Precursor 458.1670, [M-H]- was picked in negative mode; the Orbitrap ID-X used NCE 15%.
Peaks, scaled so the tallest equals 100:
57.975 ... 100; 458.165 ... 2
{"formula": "C22H26FN5O3S", "class": "Benzene and substituted derivatives / Anilides", "groups": "amide, benzene ring, piperidine, aryl fluoride", "smiles": "CC1CCN(C(=O)C2CCCN(C(=O)c3nnc(C(=O)Nc4ccc(F)cc4)s3)C2)CC1"}
